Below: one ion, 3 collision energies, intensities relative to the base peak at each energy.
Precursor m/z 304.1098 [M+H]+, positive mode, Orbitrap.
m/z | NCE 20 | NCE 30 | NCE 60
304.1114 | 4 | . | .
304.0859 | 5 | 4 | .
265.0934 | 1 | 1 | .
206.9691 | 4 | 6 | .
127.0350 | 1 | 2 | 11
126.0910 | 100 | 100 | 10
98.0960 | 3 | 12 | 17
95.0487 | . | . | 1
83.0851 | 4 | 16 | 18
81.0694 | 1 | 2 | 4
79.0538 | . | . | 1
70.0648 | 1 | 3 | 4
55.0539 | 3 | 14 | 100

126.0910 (C7H12NO+) dominates at low energy and 55.0539 (C4H7+) at high energy.
{"formula": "C17H18ClNO2", "smiles": "O=C(Oc1ccc2ccccc2c1Cl)N1CCCCCC1"}
